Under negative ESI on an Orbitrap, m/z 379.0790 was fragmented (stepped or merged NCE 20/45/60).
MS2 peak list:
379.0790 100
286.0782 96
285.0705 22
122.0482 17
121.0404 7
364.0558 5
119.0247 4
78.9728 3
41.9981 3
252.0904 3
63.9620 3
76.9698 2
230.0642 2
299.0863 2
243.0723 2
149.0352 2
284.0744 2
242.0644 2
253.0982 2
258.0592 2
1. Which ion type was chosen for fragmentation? [M-H]-
2. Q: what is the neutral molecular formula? C17H20N2O4S2
3. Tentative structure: COc1ccc(NC(=O)c2csc3c2CCCC3)cc1NS(C)(=O)=O
